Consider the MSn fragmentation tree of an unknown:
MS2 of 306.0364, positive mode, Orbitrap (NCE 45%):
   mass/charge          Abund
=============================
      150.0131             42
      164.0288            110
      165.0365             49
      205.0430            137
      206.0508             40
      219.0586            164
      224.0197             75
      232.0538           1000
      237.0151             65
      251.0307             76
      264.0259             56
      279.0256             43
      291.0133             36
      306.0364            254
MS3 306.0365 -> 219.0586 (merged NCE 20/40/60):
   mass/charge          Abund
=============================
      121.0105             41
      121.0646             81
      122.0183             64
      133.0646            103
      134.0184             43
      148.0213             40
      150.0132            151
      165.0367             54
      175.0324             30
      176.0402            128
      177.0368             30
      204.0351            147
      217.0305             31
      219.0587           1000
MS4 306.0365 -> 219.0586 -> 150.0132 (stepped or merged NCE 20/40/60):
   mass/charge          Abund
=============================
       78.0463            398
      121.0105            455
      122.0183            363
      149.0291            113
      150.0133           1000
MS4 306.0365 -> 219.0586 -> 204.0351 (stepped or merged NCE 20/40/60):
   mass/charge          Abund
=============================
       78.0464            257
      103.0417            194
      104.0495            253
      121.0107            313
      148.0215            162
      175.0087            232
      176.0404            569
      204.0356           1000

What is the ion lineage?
C13H12N3O2S2+ -(C2HNOS)-> C11H11N2OS+ -(CH3)-> C10H8N2OS+
Question: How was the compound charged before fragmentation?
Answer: [M+H]+
Question: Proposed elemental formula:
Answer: C13H11N3O2S2
Question: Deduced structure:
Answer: COc1ccc(-c2csc(N3C(=O)CNC3=S)n2)cc1
